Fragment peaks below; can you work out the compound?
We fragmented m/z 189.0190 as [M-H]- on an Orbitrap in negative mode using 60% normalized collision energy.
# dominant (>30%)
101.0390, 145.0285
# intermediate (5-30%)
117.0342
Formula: C10H6O4
Name: chromocarb
Smiles: c1c(C(=O)O)oc2ccccc2c1=O
